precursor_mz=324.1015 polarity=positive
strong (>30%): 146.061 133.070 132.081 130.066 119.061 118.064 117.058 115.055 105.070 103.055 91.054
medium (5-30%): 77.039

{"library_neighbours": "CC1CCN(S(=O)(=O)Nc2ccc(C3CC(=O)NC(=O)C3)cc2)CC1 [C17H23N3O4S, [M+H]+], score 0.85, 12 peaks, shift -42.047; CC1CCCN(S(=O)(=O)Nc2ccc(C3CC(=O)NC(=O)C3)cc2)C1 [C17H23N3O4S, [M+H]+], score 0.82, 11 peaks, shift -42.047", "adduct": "[M+H]+", "candidate_formulas": "C14H17N3O4S (+0.8 ppm), C17H13F4NO (+2.8 ppm), C17H19ClFNS (+9.7 ppm); 64 CHNOPSFCl formulas within 10 ppm", "formula": "C14H17N3O4S", "precursor_ion": "C14H18N3O4S+", "fragments": "130.066 C9H8N+, 117.058 C8H7N+, 115.055 C9H7+, 105.070 C8H9+, 103.055 C8H7+", "diagnostic_ions": "91.054 = benzyl/tropylium; 77.039 = phenyl", "rdbe": "8", "groups": "imide, aniline nitrogen, sulfonamide, benzene ring", "smiles": "O=C1CC(c2ccc(NS(=O)(=O)N3CCC3)cc2)CC(=O)N1", "instrument": "Bruker timsTOF Pro 2", "collision_energy": "60 eV", "ccs": "166.5"}
